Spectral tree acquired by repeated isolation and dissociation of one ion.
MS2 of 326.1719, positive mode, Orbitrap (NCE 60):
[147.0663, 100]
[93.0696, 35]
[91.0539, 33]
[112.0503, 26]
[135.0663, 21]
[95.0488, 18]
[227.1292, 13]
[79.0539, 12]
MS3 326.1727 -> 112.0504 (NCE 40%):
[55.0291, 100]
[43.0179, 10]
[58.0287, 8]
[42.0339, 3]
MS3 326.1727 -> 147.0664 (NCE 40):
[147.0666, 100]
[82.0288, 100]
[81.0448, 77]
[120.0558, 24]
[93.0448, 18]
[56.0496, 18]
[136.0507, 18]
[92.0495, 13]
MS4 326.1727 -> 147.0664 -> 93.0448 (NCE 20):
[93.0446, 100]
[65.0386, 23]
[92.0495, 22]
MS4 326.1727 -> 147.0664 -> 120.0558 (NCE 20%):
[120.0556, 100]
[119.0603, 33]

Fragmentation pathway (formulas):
C16H20N7O+ -(C12H14N4)-> C4H6N3O+
C16H20N7O+ -(C9H13N3O)-> C7H7N4+ -(C2H2N2)-> C5H5N2+
C16H20N7O+ -(C9H13N3O)-> C7H7N4+ -(CHN)-> C6H6N3+
{"adduct": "[M+H]+", "formula": "C16H19N7O", "smiles": "Cn1c(C2C(C3CC3)CCN2c2ncnn3cccc23)n[nH]c1=O"}
